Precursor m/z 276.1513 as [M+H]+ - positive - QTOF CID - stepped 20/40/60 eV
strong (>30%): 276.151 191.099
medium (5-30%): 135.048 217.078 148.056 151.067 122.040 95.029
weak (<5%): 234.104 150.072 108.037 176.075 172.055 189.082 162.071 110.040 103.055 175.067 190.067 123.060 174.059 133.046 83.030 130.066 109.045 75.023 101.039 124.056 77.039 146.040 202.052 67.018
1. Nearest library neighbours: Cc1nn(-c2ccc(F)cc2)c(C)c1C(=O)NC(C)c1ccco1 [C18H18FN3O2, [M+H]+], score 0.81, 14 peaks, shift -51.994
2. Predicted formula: C15H18FN3O
3. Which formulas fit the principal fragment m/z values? 217.078 C12H10FN2O+, 191.099 C11H12FN2+, 95.029 C6H4F+
4. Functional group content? amide, benzene ring, pyrazole, aryl fluoride
5. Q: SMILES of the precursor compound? Cc1nn(-c2ccc(F)cc2)c(C)c1C(=O)NC(C)C
